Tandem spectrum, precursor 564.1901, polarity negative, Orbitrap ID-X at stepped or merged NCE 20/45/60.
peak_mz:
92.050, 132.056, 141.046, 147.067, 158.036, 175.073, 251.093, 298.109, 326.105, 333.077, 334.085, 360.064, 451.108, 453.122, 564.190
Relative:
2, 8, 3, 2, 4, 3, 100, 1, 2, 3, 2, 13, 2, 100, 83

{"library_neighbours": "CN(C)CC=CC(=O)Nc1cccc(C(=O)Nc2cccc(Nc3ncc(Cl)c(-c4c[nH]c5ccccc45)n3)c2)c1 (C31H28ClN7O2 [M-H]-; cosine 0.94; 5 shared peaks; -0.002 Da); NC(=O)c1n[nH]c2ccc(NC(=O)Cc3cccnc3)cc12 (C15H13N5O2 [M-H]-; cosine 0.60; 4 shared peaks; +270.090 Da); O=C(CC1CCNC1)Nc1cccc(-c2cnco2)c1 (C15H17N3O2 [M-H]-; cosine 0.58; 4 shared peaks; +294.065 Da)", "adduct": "[M-H]-", "candidate_formulas": "C22H33ClF5N3O6 (-0.8 ppm), C21H37Cl2F3N5O3P (+1.9 ppm), C31H28ClN7O2 (-3.4 ppm), C21H36F4N3O6PS (-4.4 ppm); 259 CHNOPSFCl formulas within 5 ppm", "formula": "C31H28ClN7O2", "fragments": "453.122 C25H18ClN6O-", "groups": "amide; tertiary amine; aniline nitrogen; benzene ring; indole; pyrimidine; aryl chloride", "name": "THZ1", "smiles": "CN(C)CC=CC(=O)Nc1ccc(C(=O)Nc2cccc(Nc3ncc(Cl)c(-c4c[nH]c5ccccc45)n3)c2)cc1"}
